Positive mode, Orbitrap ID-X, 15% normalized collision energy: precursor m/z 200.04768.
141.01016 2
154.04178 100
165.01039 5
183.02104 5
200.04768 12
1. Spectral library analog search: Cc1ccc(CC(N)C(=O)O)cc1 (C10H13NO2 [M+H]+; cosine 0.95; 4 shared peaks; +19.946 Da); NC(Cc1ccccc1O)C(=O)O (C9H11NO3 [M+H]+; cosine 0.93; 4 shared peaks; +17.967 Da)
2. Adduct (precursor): [M+H]+
3. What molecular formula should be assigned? C9H10ClNO2
4. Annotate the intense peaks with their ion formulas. 183.02104 C9H8ClO2+, 165.01039 C9H6ClO+, 154.04178 C8H9ClN+
5. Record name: Fenclonine
6. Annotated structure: C(N)(Cc1ccc(Cl)cc1)C(=O)O
